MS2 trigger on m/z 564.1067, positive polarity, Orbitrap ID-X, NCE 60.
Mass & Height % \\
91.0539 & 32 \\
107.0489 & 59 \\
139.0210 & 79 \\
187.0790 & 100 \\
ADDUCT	[M+H]+
NEUTRAL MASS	563.1001
FORMULA	C25H20F7NO4S
DIAGNOSTIC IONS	91.0539 = benzyl/tropylium
RDBE	13
CLASS	Biphenyls and derivatives
SMILES	CCS(=O)(=O)c1ccc(CC(=O)Nc2ccc(-c3ccc(C(O)(C(F)(F)F)C(F)(F)F)cc3F)cc2)cc1
